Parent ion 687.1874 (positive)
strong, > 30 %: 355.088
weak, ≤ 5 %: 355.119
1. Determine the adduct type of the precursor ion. [2M+Na]+
2. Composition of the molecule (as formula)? C14H15F3N2O4
3. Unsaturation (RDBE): 7
4. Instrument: Bruker timsTOF Pro 2
5. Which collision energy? 20 eV
6. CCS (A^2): 224.2
